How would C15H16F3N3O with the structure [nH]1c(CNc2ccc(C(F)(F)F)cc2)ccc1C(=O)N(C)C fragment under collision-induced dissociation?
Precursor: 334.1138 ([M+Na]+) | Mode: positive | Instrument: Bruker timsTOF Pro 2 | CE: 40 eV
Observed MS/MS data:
| Peak | m/z | intensité |
| ----- | ----- | ----- |
| 1 | 121.0403 | 1.000 |
| 2 | 93.0445 | 0.297 |
| 3 | 162.0681 | 0.240 |
| 4 | 173.0686 | 0.132 |
| 5 | 105.0450 | 0.116 |
| 6 | 162.0639 | 0.108 |
| 7 | 185.0387 | 0.082 |
| 8 | 185.0308 | 0.057 |
| 9 | 108.0425 | 0.055 |
| 10 | 108.0455 | 0.053 |
| 11 | 107.0371 | 0.037 |
| 12 | 173.0739 | 0.033 |
| 13 | 187.0367 | 0.032 |
| 14 | 187.0323 | 0.032 |
| 15 | 79.0415 | 0.029 |
| 16 | 77.0376 | 0.026 |
| 17 | 66.0343 | 0.023 |
| 18 | 94.0302 | 0.021 |
CCS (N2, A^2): 168.3
